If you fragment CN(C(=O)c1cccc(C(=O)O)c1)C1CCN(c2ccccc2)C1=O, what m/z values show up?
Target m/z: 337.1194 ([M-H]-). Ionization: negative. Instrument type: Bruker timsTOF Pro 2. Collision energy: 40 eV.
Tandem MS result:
ions = [(77.0387,0.55),(118.0663,1.00),(131.0371,0.59),(132.0827,0.74),(134.0615,0.86),(135.0656,0.52),(159.0334,0.52),(185.0502,0.40)]
CCS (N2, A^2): 192.1
